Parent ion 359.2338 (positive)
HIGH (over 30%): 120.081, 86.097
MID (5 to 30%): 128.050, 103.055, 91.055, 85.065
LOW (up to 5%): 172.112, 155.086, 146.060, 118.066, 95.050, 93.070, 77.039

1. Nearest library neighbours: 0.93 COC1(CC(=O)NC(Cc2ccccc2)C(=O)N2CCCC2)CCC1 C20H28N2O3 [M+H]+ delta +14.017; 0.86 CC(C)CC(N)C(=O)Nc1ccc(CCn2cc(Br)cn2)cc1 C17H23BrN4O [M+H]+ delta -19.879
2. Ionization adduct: [M+H]+
3. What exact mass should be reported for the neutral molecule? 358.2256
4. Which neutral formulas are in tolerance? C21H30N2O3 (+2.5 ppm), C18H34ClF3O (+4.2 ppm), C19H27FN6 (-4.5 ppm), C10H30N8O6 (-6.4 ppm), C26H30O (-8.8 ppm); 29 CHNOPSFCl formulas within 10 ppm
5. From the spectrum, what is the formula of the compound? C21H30N2O3
6. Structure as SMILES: c1(CC(NC(=O)CC2(OC)CCC2)C(=O)N2CCCCC2)ccccc1
7. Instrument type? Bruker timsTOF Pro 2
8. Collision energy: 60 eV
9. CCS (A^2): 185.9
